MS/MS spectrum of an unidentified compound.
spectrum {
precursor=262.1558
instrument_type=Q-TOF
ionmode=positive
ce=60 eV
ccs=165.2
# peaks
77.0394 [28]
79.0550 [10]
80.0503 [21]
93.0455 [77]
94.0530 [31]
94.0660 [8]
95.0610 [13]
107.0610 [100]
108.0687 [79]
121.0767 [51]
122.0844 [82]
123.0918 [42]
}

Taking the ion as [M+H]+, the neutral mass is 262.1558 - 1.0073 = 261.1485 Da.
Neutral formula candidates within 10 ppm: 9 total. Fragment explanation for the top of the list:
C7H19N9S +0.4 ppm, 100%
C14H19N3O2 +3.1 ppm, 100%
C9H20ClN7 +6.3 ppm, 53%
C7H16FN9O +9.0 ppm, 100%
The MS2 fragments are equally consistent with C14H19N3O2 and with C7H19N9S; C14H19N3O2 is the formula (+3.1 ppm, RDBE 7).
Diagnostic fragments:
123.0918 C7H11N2+, loss of C7H9NO2
122.0844 C7H10N2+, loss of C7H10NO2
121.0767 C7H9N2+, loss of C7H11NO2
108.0687 C6H8N2+, loss of C8H12NO2
107.0610 C6H7N2+, loss of C8H13NO2
94.0530 C5H6N2+, loss of C9H14NO2
93.0455 C5H5N2+, loss of C9H15NO2
Candidate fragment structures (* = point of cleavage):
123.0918 *c1cc(CC)nnc1C
122.0844 *c1cc(CC)nnc1C
121.0767 *c1cc(CC)nnc1C
94.0530 *c1cc(*)c(C)nn1
It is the C14H19N3O2 compound drawn as CCc1cc(C(=O)N2CC(O)C3(CC3)C2)c(C)nn1.
